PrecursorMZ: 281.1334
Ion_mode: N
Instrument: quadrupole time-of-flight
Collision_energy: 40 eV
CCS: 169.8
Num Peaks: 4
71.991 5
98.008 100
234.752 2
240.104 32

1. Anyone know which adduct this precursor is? [M-H]-
2. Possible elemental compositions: C14H22N2O2S (+1.7 ppm), C19H19FO (-4.7 ppm), C11H21ClF2N4 (-5.7 ppm); 21 CHNOPSFCl formulas within 10 ppm
3. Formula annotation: C14H22N2O2S
4. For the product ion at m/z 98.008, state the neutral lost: C10H17NO2
5. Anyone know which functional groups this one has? amide
6. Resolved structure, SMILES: Cc1nscc1C(=O)NCC1CCOC1C(C)(C)C
